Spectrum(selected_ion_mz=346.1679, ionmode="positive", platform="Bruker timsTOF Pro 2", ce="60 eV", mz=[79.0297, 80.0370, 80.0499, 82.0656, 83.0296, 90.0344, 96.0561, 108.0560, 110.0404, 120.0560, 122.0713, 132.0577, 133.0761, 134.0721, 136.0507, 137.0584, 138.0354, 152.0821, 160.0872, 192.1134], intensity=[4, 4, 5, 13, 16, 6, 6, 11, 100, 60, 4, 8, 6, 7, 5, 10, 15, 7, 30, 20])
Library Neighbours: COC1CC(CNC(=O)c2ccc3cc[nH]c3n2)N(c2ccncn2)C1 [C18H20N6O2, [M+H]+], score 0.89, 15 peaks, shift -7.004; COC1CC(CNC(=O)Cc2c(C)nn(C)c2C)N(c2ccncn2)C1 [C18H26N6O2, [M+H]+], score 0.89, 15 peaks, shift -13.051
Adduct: [M+H]+
Neutral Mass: 345.1601
Candidate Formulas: C11H26Cl2FN7 (-1.3 ppm), C11H28ClN5O3S (+1.4 ppm), C17H20FN5O2 (+1.5 ppm), C20H19N5O (+4.8 ppm); 49 CHNOPSFCl formulas within 10 ppm
Formula: C17H20FN5O2
Precursor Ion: C17H21FN5O2+
Fragments: 192.1134 C10H14N3O+, 160.0872 C9H10N3+, 138.0354 C7H5FNO+, 120.0560 C6H6N3+, 110.0404 C6H5FN+
Groups: amide, methoxy, pyridine, pyrrolidine, pyrimidine, aryl fluoride
Smiles: COC1CC(CNC(=O)Cc2ncccc2F)N(c2ccncn2)C1
